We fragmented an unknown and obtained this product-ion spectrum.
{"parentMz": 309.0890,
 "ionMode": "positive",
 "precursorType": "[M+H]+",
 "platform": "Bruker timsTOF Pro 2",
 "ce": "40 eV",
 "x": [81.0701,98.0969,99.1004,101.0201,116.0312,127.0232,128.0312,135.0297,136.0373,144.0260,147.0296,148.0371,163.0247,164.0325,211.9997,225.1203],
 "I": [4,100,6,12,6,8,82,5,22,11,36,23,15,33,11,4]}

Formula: C12H15F3N2O2S
Smiles: CC1CN(S(=O)(=O)c2ccc(C(F)(F)F)nc2)CC1C
